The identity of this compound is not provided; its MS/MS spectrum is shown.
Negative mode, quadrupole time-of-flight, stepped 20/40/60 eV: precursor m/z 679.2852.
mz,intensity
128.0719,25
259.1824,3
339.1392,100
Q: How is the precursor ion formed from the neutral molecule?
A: [2M-H]-
Q: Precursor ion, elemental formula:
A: C32H47N4O8S2-
Q: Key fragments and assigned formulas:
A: 128.0719 C6H10NO2-
Q: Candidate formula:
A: C16H24N2O4S
Q: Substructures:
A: carboxylic acid, sulfonamide, benzene ring, piperidine
Q: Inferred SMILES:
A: c1(C(C)(C)NS(=O)(=O)N2CCC(C(=O)O)CC2)cccc(C)c1
